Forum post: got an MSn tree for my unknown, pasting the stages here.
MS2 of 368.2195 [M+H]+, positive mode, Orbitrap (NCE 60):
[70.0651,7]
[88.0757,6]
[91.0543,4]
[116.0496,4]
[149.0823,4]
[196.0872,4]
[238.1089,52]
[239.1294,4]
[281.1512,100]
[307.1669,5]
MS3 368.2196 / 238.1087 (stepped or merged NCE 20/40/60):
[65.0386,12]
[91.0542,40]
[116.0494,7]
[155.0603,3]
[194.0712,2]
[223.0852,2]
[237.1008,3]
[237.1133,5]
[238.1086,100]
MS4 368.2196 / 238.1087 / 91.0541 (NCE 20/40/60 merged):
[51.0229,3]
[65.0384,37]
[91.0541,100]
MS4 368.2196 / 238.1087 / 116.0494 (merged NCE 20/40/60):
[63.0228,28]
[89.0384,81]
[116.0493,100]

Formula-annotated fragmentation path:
C19H26N7O+, minus C6H14N2O gives C13H12N5+, minus C6H5N5 gives C7H7+
FORMULA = C19H25N7O
SMILES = Cc1ccccc1Nc1nc(N2CCN(CCO)CC2)nc2c1cnn2C
